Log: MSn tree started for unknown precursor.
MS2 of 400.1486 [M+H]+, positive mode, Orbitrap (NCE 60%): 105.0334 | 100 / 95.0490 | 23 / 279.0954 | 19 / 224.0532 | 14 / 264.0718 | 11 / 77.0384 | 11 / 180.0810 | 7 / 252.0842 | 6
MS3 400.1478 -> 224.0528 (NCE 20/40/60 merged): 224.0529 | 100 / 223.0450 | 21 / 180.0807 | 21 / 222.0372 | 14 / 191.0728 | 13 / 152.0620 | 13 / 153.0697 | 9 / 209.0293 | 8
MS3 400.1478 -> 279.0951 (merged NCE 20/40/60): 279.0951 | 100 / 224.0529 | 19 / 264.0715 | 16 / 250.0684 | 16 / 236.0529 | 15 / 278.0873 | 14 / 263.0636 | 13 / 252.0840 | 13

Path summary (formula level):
C24H22N3OS+ -(C7H7NO)-> C17H15N2S+
Question: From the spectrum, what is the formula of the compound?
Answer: C24H21N3OS
Question: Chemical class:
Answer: Benzenoids > Benzene and substituted derivatives > Benzoic acids and derivatives
Question: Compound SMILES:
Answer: CCc1nc(-c2cccc(C)c2)c(-c2ccnc(NC(=O)c3ccccc3)c2)s1
